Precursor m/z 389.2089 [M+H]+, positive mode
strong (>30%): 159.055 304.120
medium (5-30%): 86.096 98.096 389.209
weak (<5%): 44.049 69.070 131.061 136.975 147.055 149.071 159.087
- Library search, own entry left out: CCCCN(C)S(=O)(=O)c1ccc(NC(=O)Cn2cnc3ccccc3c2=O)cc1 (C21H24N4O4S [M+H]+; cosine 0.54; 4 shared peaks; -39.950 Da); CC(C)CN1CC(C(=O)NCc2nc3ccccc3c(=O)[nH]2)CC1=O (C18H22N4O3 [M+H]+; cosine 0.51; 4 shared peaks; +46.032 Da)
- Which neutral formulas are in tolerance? C19H33FN2OS2 (-0.5 ppm), C22H24N6O (+1.2 ppm), C11H27ClF2N10O (-2.5 ppm); 42 CHNOPSFCl formulas within 5 ppm
- Which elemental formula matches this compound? C22H24N6O
- From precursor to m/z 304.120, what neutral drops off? C5H11N
- Compound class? Benzimidazoles
- Molecular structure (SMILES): CC1CCCN1Cc1nc2ccc(NC(=O)c3ccc4c(cnn4C)c3)cc2[nH]1
- Instrument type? Orbitrap ID-X
- CE: NCE 20/30/60 merged
